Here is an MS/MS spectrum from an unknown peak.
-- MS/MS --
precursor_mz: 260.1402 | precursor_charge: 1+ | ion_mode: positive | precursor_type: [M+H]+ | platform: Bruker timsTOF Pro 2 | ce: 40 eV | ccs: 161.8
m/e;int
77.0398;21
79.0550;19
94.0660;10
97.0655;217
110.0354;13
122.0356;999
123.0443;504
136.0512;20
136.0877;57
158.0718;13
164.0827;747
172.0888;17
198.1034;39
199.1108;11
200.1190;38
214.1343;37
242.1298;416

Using [M+H]+, the arithmetic 260.1402 - 1.0073 gives 259.1329 Da for M.
Q: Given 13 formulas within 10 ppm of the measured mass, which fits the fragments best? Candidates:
C11H18FN3O3 -1.1 ppm, 100%
C12H22NO3P -3.1 ppm, 100%
C14H17N3O2 +3.3 ppm, 100%
C7H14FN9O +9.2 ppm, 99%
Parsimony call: C14H17N3O2 (+3.3 ppm, RDBE 8) beats C11H18FN3O3, which covers the fragments equally but needs more heteroatom kinds.
The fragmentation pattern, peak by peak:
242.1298 C14H16N3O+, loss of water (H2O)
198.1034 C12H12N3+, loss of C2H6O2
164.0827 C8H10N3O+, loss of C6H8O
136.0877 C7H10N3+, loss of C7H8O2
123.0443 C7H7O2+, loss of C7H11N3
122.0356 C5H4N3O+, loss of C9H14O
97.0655 C6H9O+, loss of C8H9N3O
Candidate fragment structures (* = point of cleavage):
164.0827 *C(=O)Nc1cc2n(n1)CCCC2
136.0877 *Nc1cc2n(n1)CCCC2
123.0443 *C(=O)c1oc(C)cc1C
97.0655 *c1oc(C)cc1C
Spectrum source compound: o1c(C)cc(C)c1C(=O)Nc1cc2n(n1)CCCC2, C14H17N3O2.
